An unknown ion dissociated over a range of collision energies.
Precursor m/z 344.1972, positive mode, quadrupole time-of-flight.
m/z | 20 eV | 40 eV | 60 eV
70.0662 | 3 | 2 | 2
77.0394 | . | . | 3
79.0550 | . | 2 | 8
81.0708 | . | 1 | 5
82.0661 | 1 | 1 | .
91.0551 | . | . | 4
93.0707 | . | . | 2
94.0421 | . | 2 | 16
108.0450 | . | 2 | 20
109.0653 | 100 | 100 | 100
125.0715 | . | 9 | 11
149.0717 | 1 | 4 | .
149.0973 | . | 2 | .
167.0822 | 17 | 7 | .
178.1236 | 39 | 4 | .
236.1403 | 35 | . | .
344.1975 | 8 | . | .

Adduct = [M+H]+
Fragments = 236.1403 C12H18N3O2+; 178.1236 C11H16NO+; 167.0822 C8H11N2O2+; 125.0715 C6H9N2O+; 109.0653 C7H9O+; 108.0450 C6H6NO+
Formula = C19H25N3O3
Smiles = CCc1ccc(CN2CCC(Oc3ccnc(CNC(C)=O)c3)C2)o1
